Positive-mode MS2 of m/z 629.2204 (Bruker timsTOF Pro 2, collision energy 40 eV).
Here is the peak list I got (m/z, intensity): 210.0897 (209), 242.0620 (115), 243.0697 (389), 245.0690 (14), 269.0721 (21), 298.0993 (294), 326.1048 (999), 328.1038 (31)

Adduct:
[2M+Na]+
Neutral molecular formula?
C14H17N5OS
What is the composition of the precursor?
C28H34N10NaO2S2+
Assigned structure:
Cc1ccc(N2CCCC(Sc3nnnn3C)C2=O)cc1
